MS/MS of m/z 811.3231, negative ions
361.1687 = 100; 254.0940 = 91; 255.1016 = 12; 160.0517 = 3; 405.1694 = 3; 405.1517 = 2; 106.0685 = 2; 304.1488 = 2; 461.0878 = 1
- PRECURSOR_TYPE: [2M-H]-
- What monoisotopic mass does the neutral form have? 406.1641
- What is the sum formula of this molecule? C22H22N4O4
- Major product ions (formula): 361.1687 C21H21N4O2-, 254.0940 C14H12N3O2-
- Which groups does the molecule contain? carboxylic acid, amide, benzene ring, piperidine, pyrazole
- Candidate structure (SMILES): N1(C(=O)c2ccc3[nH]nc(C(=O)O)c3c2)CCC(C(=O)N(C)c2ccccc2)CC1
- Which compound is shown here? 5-{4-[methyl(phenyl)carbamoyl]piperidine-1-carbonyl}-1H-indazole-3-carboxylic acid
- Instrument: Bruker timsTOF Pro 2
- Collision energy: 60 eV
- CCS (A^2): 278.8
